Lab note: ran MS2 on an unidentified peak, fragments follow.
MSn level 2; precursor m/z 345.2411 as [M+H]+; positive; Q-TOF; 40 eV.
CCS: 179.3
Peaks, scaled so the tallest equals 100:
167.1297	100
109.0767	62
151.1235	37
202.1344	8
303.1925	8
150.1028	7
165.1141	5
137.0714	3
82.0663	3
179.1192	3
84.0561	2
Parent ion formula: C18H29N6O+
Annotate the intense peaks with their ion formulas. 167.1297 C8H15N4+, 151.1235 C9H15N2+, 109.0767 C6H9N2+
Lost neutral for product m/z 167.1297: C10H14N2O
Composition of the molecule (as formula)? C18H28N6O
Identify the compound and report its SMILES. Cc1nn(C(C)C)c(C)c1CC(=O)N1CCC(c2nncn2C)CC1
